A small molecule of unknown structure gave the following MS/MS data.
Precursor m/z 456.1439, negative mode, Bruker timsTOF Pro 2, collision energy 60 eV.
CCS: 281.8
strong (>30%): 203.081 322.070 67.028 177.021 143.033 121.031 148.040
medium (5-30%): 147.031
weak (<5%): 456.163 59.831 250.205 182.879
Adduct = [M+HCOO]-
Neutral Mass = 411.1462
Precursor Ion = C22H23ClN5O4-
Fragments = 203.081 C11H11N2O2-
Formula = C21H22ClN5O2
Groups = amide, urea, benzene ring, imidazole, aryl chloride
Smiles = Cc1ccc(CNC(=O)NCC(=O)NCc2c(Cl)cccc2-n2ccnc2)cc1
